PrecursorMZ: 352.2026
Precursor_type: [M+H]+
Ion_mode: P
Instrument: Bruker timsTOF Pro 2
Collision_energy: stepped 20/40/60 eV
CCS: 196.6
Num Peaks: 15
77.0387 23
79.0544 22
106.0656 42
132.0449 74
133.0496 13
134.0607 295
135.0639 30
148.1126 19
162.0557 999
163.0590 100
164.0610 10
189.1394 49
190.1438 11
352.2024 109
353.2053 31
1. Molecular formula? C21H25N3O2
2. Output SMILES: Cc1ccc(C)c(N2CCN(Cc3ccc4c(c3)NC(=O)CO4)CC2)c1
